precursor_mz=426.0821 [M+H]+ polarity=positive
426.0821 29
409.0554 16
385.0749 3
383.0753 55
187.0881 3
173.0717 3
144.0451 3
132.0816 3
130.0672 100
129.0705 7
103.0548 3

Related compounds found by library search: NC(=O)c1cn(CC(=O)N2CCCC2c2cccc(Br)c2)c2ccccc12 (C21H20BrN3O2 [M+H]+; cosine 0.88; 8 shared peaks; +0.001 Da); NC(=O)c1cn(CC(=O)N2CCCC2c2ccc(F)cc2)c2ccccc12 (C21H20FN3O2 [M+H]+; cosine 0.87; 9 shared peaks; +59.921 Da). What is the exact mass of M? 425.0739. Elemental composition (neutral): C21H20BrN3O2. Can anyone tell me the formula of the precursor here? C21H21BrN3O2+. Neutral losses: H3N (ammonia) to 409.0554; CHNO (isocyanic acid) to 383.0753. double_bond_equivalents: 13. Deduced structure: NC(=O)c1cn(CC(=O)N2CCCC2c2ccccc2Br)c2ccccc12. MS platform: Bruker timsTOF Pro 2. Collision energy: 20/40/60 eV combined. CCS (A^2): 192.0.
